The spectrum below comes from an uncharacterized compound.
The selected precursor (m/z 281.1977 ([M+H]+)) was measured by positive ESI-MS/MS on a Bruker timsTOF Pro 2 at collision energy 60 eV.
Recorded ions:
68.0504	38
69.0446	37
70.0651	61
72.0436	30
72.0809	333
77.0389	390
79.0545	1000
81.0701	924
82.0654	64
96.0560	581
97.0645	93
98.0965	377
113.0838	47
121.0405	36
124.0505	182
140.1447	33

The [M+H]+ assignment implies a neutral mass of 281.1977 - 1.0073 = 280.1904 Da.
Within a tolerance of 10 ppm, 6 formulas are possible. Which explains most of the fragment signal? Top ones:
C14H24N4O2 +1.8 ppm, 100%
C12H29N2O3P -4.1 ppm, 40%
C9H25ClN8 +4.8 ppm, 25%
Record: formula C14H24N4O2; mass accuracy +1.8 ppm; RDBE 5; chosen by fragment support.
Given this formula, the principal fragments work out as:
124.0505 C5H6N3O+, loss of C9H19NO
98.0965 C6H12N+, loss of C8H13N3O2
97.0645 C6H9O+, loss of C8H16N4O
96.0560 C4H6N3+, loss of C10H19NO2
82.0654 C5H8N+, loss of C9H17N3O2
81.0701 C6H9+, loss of C8H16N4O2
79.0545 C6H7+, loss of C8H18N4O2
72.0809 C4H10N+, loss of C10H15N3O2
70.0651 C4H8N+, loss of C10H17N3O2
Substructures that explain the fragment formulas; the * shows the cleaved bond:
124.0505 *C(=O)Nc1cnn(C)c1
97.0645 *CC1CCCCO1
96.0560 *Nc1cnn(C)c1
72.0809 *CN(*)CCC
Record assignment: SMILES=CCCN(CC1CCCCO1)C(=O)Nc1cnn(C)c1; formula=C14H24N4O2
